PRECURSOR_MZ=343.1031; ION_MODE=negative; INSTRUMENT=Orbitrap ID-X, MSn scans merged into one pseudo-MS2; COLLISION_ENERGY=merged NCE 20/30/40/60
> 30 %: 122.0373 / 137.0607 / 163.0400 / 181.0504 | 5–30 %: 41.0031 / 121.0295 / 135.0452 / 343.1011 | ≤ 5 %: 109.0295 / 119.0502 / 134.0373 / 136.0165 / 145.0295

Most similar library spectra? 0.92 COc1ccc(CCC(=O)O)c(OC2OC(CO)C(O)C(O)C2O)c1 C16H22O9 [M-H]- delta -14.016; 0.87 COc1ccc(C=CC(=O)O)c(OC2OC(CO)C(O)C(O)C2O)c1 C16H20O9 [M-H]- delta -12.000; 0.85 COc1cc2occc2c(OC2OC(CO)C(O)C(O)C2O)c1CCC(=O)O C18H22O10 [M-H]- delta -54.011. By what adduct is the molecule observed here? [M-H]-. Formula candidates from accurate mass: C17H17FN4OS (-1.0 ppm), C15H20O9 (-1.0 ppm), C11H25ClN4O2S2 (-1.1 ppm), C12H20F3N2O4P (-2.6 ppm), C10H14F2N10S (+3.5 ppm); 42 CHNOPSFCl formulas within 5 ppm. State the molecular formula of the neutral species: C15H20O9. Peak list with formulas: 181.0504 C9H9O4-, 163.0400 C9H7O3-, 137.0607 C8H9O2-, 122.0373 C7H6O2-, 41.0031 C2HO-. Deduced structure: O=C(O)CCc1cccc(O)c1OC1OC(CO)C(O)C(O)C1O.
